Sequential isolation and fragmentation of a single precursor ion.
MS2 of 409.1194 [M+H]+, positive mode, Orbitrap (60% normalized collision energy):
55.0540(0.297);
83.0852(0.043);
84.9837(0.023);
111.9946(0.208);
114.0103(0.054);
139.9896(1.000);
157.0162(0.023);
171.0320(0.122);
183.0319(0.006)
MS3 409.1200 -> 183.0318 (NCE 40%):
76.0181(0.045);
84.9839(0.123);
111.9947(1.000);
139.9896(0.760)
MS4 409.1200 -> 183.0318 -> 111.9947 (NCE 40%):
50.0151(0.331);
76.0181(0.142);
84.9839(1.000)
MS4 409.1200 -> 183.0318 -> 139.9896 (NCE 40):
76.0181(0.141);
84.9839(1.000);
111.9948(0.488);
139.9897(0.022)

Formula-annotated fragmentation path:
C19H23Cl2N4O2+ -(C11H15ClN2O)-> C8H8ClN2O+ -(C3H5NO)-> C5H3ClN+
C19H23Cl2N4O2+ -(C11H15ClN2O)-> C8H8ClN2O+ -(C2H5N)-> C6H3ClNO+
Q: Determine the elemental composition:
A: C19H22Cl2N4O2
Q: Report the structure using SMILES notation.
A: CC(C)CC(CN(C)C(=O)c1ccncc1Cl)NC(=O)c1ccncc1Cl
